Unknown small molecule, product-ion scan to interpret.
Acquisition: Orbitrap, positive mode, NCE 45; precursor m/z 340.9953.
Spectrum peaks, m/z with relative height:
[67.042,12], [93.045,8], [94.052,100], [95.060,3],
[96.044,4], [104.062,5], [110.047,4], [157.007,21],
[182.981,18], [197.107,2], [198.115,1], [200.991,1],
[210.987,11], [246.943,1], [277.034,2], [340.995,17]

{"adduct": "[M+H]+", "formula": "C13H13BrN2O2S", "smiles": "Cc1cc(Br)c(S(=O)(=O)Nc2ccncc2)cc1C"}
